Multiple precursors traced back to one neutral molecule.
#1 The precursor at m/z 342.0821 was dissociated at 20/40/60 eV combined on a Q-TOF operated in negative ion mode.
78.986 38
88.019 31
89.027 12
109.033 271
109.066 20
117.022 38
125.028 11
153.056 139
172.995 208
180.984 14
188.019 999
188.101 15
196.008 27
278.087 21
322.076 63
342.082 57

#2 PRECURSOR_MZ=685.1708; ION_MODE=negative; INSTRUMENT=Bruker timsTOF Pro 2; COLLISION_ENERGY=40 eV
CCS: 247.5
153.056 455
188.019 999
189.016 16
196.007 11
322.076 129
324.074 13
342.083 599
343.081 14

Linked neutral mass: 343.0894 from 342.0821 as [M-H]-; 343.0890 from 685.1708 as [2M-H]-
FORMULA	C15H18FNO5S
FRAGMENTS	from the [2M-H]- precursor, 322.076 C15H16NO5S-; 188.019 C7H7FNO2S-; 153.056 C8H9O3-
SMILES	CS(=O)(=O)c1ccc(F)c(NC(=O)CC2(C(=O)O)CCCC2)c1
